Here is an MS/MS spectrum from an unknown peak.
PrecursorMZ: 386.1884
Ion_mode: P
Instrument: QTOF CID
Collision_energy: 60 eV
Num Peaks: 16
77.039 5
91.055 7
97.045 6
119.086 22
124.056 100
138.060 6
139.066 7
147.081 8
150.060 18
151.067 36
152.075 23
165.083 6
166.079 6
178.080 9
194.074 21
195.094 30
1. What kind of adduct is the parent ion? [M+H]+
2. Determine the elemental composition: C21H24FN3O3
3. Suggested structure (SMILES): Cc1cc2c(cc1C)OC(C(=O)NCc1cnc(N3CCOCC3)c(F)c1)C2
